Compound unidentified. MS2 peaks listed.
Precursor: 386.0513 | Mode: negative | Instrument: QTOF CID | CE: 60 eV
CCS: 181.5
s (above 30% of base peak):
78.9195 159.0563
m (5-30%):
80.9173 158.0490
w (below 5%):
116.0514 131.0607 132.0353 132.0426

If [M-H]- is correct, the neutral compound is 386.0513 + 1.0073 = 387.0586 Da.
Allowing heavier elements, C18H18BrN3O2 fits at +0.9 ppm (RDBE 11).
Candidate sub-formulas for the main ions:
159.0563 C9H7N2O-, loss of C9H10BrNO
158.0490 C9H6N2O-, loss of C9H11BrNO
78.9195 Br-, loss of C18H17N3O2; bromide
Assigned: 3-(2-bromophenyl)-N-[1-(2-oxo-2,3-dihydro-1H-1,3-benzodiazol-5-yl)ethyl]propanamide / C18H18BrN3O2 / CC(NC(=O)CCc1ccccc1Br)c1ccc2[nH]c(=O)[nH]c2c1
